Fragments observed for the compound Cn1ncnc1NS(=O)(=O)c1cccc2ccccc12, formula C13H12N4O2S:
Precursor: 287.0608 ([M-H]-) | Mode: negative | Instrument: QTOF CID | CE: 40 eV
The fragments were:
large: m/z 95.037 / 96.045 / 127.055 / 143.050 / 167.062 / 207.067 / 231.024
medium: m/z 66.010 / 142.066 / 191.017 / 208.075 / 223.099 / 287.060
small: m/z 68.026 / 82.028
CCS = 162.4
